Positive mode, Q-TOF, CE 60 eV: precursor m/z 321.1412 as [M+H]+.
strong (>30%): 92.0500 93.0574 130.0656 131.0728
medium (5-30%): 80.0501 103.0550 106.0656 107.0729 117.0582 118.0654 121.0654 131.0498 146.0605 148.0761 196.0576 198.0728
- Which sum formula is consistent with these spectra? C17H18F2N2O2
- Structure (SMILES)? FC(F)Oc1cccc(C2CN(Cc3ccccn3)CCO2)c1
